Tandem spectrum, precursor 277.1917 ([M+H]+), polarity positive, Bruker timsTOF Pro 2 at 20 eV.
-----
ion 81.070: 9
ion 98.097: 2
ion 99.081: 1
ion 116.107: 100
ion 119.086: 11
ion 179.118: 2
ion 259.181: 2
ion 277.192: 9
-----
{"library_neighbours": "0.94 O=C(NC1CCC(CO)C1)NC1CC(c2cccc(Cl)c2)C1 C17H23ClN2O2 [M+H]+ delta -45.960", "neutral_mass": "276.1838", "formula": "C16H24N2O2", "fragments": "119.086 C9H11+; 116.107 C6H14NO+; 81.070 C6H9+", "smiles": "CCc1ccc(CNC(=O)NC2CCC(CO)C2)cc1", "name": "1-[(4-ethylphenyl)methyl]-3-[(1S,3R)-3-(hydroxymethyl)cyclopentyl]urea"}
